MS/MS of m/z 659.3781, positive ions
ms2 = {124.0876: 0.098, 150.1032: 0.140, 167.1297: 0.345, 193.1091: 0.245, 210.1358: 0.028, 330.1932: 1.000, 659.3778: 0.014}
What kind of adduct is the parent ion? [2M+H]+. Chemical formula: C17H23N5O2. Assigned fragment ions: 330.1932 C17H24N5O2+; 193.1091 C9H13N4O+; 167.1297 C8H15N4+; 150.1032 C8H12N3+; 124.0876 C6H10N3+. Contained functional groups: phenol, urea, benzene ring. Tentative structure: CC(NC(=O)NC(C)c1nnc2n1CCCC2)c1cccc(O)c1. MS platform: Bruker timsTOF Pro 2. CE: stepped 20/40/60 eV. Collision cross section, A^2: 239.4.
